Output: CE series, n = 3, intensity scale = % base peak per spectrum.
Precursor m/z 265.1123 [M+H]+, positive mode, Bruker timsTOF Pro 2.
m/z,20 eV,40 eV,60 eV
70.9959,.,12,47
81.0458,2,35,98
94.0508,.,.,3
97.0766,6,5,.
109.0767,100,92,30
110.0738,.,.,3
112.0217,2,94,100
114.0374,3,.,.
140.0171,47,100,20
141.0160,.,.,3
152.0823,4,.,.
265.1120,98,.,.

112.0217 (C5H6NS+) becomes the base peak at high energy, while 109.0767 (C6H9N2+) holds that role at low energy.
Give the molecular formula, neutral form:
C12H16N4OS
Predicted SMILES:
CCn1ccnc1CNC(=O)c1sc(C)nc1C
